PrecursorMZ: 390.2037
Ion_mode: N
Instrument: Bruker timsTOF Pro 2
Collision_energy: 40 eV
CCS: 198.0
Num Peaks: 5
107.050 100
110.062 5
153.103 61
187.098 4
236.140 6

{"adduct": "[M+HCOO]-", "neutral_mass": "345.2052", "candidate_formulas": "C19H27N3O3 (+0.7 ppm), C14H30F3N3OS (-1.9 ppm), C15H31F3NO2P (+3.0 ppm), C11H28FN5O6 (+9.1 ppm), C15H31N5S2 (+9.9 ppm); 27 CHNOPSFCl formulas within 10 ppm", "formula": "C19H27N3O3", "precursor_ion": "C20H28N3O5-", "fragments": "236.140 C12H18N3O2-; 153.103 C8H13N2O-; 110.062 C6H8NO-; 107.050 C7H7O-", "smiles": "Cc1cccc(OCC(C)NC(=O)N2CC3CCCC3(C(N)=O)C2)c1"}
